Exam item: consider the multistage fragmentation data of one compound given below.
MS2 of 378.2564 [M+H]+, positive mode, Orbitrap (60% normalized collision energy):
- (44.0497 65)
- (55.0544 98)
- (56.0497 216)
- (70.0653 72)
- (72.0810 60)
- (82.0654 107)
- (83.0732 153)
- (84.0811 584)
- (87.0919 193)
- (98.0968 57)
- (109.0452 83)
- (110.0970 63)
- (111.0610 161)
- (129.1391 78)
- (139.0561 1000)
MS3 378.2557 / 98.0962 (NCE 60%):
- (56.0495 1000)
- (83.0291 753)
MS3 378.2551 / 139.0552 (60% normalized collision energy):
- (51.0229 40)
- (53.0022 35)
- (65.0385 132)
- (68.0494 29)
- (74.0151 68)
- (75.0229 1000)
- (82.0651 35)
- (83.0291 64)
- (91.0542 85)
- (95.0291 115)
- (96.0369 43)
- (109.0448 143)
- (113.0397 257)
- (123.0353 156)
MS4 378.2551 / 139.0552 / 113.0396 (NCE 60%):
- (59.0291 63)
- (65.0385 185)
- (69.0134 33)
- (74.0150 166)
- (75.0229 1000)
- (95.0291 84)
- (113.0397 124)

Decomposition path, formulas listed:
C21H33FN3O2+, minus C15H21FN2O2 gives C6H12N+
C21H33FN3O2+, minus C13H25N3O gives C8H8FO+, minus C2H2 gives C6H6FO+
What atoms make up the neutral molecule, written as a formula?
C21H32FN3O2
Structure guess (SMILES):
CC(Oc1cccc(F)c1)C(=O)N1CCC(N2CCN(C(C)C)CC2)CC1
